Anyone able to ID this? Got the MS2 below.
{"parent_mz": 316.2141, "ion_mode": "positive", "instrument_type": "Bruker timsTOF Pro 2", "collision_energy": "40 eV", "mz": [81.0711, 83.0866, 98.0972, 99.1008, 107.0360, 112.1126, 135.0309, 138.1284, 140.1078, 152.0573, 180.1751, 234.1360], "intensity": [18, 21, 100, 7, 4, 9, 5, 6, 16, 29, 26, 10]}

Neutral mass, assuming [M+H]+: 316.2141 - 1.0073 = 315.2068 Da.
10 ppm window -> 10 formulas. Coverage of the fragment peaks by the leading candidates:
C17H25N5O +2.9 ppm, 82%
C17H33NS2 +4.4 ppm, 72%
C16H29NO5 +7.1 ppm, 63%
Peak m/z 140.1078 is consistent with C8H14NO+, a subformula of C17H25N5O but not of C17H33NS2.
Most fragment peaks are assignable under C17H25N5O, so it is kept (+2.9 ppm, RDBE 8).
Assigned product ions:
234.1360 C11H16N5O+, loss of C6H10
180.1751 C12H22N+, loss of C5H4N4O
152.0573 C5H6N5O+, loss of C12H20
140.1078 C8H14NO+, loss of C9H12N4
98.0972 C6H12N+, loss of C11H14N4O
83.0866 C6H11+, loss of C11H15N5O
81.0711 C6H9+, loss of C11H17N5O
Formula C17H25N5O - structure N#Cc1ncn(CC(=O)N(C2CCCCC2)C2CCCCC2)n1.
